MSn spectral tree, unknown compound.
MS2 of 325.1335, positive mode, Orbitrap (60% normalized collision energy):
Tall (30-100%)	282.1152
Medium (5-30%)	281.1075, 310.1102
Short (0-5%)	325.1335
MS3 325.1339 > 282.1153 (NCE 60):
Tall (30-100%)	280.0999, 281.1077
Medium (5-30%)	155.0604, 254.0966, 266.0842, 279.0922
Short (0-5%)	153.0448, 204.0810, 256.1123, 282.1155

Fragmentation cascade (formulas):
C22H17N2O+ -(C2H3O)-> C20H14N2+
Adduct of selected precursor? [M+H]+
Formula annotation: C22H16N2O
What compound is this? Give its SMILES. [nH]1c2ccc(OC)cc2c2ccnc(-c3cccc4ccccc34)c12
